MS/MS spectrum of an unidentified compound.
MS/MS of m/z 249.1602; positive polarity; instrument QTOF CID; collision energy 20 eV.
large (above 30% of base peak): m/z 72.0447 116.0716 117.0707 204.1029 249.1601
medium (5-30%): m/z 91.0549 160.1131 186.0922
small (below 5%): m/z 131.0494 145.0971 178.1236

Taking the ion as [M+H]+, the neutral mass is 249.1602 - 1.0073 = 248.1529 Da.
7 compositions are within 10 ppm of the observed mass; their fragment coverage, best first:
C14H20N2O2 +1.8 ppm, 97%
C7H17FN8O +8.0 ppm, 81%
C11H21FN2O3 -2.8 ppm, 71%
C9H21ClN6 +5.2 ppm, 59%
C7H20N8S -1.0 ppm, 58%
m/z 116.0716 fits C5H10NO2+ from C14H20N2O2 but has no sub-formula in C7H17FN8O.
Best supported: C14H20N2O2, mass error +1.8 ppm, RDBE 6.
What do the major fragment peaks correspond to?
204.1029 C12H14NO2+, loss of dimethylamine or ethylamine (C2H7N)
186.0922 C12H12NO+, loss of C2H9NO
160.1131 C11H14N+, loss of C3H7NO2
117.0707 C9H9+, loss of C5H12N2O2
116.0716 C5H10NO2+, loss of C9H11N
91.0549 C7H7+, loss of C7H14N2O2; benzyl/tropylium
72.0447 C3H6NO+, loss of C11H15NO
The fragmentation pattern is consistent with CN(C)C(=O)N1CCOC(Cc2ccccc2)C1, formula C14H20N2O2.
Be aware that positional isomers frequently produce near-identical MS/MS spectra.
